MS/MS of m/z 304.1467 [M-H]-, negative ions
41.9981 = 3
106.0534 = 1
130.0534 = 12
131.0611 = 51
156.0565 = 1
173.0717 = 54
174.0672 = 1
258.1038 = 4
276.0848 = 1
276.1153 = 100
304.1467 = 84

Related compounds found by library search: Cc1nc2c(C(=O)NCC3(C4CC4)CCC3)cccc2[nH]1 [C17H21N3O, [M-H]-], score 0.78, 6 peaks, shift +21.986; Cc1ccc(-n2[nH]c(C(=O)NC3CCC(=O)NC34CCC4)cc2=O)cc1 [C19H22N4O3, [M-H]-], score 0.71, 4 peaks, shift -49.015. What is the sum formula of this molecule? C19H19N3O. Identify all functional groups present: amide; benzene ring; imidazole. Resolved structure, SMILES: Cc1nc2c(C(=O)NC3(c4ccccc4)CCC3)cccc2[nH]1. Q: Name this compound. 2-methyl-N-(1-phenylcyclobutyl)-1H-1,3-benzodiazole-4-carboxamide. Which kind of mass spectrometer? Orbitrap ID-X. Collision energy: NCE 20/30/60 merged.
